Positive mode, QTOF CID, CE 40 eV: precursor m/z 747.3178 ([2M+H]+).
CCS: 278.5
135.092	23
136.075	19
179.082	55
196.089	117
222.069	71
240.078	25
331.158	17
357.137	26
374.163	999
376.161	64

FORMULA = C20H24ClN3O2
PRECURSOR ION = C40H49Cl2N6O4+
GROUPS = amide; benzene ring; piperidine; aryl chloride
NAME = 5-[4-(4-chlorophenyl)piperidine-1-carbonyl]-4-ethyl-2-methyl-1H-pyrrole-3-carboxamide
SMILES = CCc1c(C(=O)N2CCC(c3ccc(Cl)cc3)CC2)[nH]c(C)c1C(N)=O
